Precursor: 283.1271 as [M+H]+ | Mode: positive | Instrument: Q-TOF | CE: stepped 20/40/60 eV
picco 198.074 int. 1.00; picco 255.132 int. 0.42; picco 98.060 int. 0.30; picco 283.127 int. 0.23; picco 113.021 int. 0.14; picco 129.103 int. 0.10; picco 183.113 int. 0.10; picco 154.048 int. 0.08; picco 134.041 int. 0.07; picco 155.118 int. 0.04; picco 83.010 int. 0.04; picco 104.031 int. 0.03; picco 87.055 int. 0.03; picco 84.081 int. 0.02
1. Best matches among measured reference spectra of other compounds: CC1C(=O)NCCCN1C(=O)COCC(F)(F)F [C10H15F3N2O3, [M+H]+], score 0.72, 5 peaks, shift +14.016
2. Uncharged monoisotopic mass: 282.1191
3. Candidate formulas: C11H17F3N2O3 (+2.5 ppm), C17H18N2S (+2.7 ppm), C16H20ClFO (+4.1 ppm), C13H24ClFOS (-7.9 ppm); 23 CHNOPSFCl formulas within 10 ppm
4. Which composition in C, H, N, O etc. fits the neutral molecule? C11H17F3N2O3
5. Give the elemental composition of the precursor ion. C11H18F3N2O3+
6. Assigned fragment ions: 255.132 C10H18F3N2O2+; 198.074 C7H11F3NO2+; 129.103 C6H13N2O+; 113.021 C3H4F3O+; 98.060 C5H8NO+
7. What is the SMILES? CCC1C(=O)NCCN1C(=O)CCOCC(F)(F)F
